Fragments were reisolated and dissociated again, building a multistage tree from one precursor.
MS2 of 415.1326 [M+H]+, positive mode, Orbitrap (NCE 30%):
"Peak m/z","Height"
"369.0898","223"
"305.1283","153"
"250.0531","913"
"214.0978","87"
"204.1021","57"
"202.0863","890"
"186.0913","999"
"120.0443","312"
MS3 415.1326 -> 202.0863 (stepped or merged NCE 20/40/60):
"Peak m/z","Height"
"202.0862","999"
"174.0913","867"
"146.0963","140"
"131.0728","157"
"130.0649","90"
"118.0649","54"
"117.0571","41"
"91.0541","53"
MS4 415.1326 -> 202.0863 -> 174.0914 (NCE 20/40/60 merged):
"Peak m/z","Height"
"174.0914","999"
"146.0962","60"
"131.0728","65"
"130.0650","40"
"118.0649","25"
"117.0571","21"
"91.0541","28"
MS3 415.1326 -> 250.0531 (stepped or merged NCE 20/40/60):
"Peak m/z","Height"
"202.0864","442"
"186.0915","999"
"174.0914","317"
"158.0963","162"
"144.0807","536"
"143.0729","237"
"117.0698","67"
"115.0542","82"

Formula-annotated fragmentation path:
C21H23N2O5S+ -(C9H11NO2)-> C12H12NO3S+
Deduce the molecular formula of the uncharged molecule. C21H22N2O5S. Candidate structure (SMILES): CCOC(=O)c1ccccc1NS(=O)(=O)c1cc2c3c(c1)CCC(=O)N3CCC2.
